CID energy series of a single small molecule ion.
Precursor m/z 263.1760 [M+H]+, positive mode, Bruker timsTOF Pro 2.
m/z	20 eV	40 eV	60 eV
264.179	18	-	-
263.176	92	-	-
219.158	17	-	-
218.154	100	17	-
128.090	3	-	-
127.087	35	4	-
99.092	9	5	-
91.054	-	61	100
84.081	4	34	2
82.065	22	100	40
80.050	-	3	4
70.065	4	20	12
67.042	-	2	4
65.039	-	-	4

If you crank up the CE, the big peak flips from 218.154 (C14H20NO+) to 91.054 (C7H7+).
{"fragments": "218.154 C14H20NO+, 127.087 C6H11N2O+, 91.054 C7H7+, 84.081 C5H10N+, 82.065 C5H8N+, 70.065 C4H8N+", "formula": "C15H22N2O2", "smiles": "NC(=O)CN1CCC(OCCCc2ccccc2)C1"}
